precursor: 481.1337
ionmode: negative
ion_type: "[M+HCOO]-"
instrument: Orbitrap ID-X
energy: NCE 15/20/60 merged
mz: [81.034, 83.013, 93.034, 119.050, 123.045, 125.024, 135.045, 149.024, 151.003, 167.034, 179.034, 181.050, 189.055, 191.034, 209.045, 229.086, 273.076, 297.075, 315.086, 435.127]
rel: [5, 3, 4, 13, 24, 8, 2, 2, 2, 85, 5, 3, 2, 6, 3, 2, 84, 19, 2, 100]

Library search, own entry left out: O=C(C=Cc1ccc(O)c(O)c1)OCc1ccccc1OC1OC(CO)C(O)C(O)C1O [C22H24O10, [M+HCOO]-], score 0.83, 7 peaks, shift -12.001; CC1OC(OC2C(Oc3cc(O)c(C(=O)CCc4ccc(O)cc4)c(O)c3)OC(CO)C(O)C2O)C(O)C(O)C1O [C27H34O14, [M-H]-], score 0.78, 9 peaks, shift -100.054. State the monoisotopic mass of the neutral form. 436.1369. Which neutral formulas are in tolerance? C20H27F3O3S2 (+0.3 ppm), C14H28F3N4O2PS2 (+2.7 ppm), C21H24O10 (-3.3 ppm); 133 CHNOPSFCl formulas within 5 ppm. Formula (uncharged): C21H24O10. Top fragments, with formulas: 435.127 C21H23O10-, 297.075 C17H13O5-, 273.076 C15H13O5-, 167.034 C8H7O4-, 123.045 C7H7O2-. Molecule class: Phenylpropanoids and polyketides > Flavonoids > Flavonoid glycosides. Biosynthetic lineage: Shikimates and Phenylpropanoids > Flavonoids > Chalcones. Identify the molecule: Trilobatin. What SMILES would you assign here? O=C(CCc1ccc(O)cc1)c1c(O)cc(OC2OC(CO)C(O)C(O)C2O)cc1O. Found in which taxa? Lithocarpus polystachyus, Lithocarpus litseifolius, Lithocarpus pachyphyllus, Balanophora tobiracola, among others.
